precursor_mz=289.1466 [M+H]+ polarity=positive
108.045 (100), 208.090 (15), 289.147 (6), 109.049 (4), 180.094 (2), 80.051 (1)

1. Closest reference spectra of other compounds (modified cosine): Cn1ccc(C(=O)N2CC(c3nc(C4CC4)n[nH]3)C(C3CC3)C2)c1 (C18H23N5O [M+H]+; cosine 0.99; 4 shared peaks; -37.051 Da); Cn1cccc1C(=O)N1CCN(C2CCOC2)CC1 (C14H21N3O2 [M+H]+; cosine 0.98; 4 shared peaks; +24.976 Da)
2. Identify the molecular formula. C15H17FN4O
3. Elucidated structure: Cn1cccc1C(=O)N1CCN(c2ccc(F)cn2)CC1
4. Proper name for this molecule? 1-(5-fluoropyridin-2-yl)-4-(1-methyl-1H-pyrrole-2-carbonyl)piperazine
5. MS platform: Bruker timsTOF Pro 2
6. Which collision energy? 20 eV
7. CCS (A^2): 161.1
